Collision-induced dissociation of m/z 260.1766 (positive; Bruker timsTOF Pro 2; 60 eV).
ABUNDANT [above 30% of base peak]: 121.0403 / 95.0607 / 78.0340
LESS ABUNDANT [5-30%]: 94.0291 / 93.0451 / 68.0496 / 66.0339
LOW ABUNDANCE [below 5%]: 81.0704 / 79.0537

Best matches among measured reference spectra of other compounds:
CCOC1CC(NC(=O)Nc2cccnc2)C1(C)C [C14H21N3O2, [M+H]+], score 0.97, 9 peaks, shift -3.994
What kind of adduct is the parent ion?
[M+H]+
Q: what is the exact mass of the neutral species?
259.1685
Neutral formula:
C15H21N3O
Compound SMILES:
O=C(Nc1cccnc1)NC1CCCC(C2CC2)C1
Give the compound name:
rac-3-[(1R,3S)-3-cyclopropylcyclohexyl]-1-(pyridin-3-yl)urea
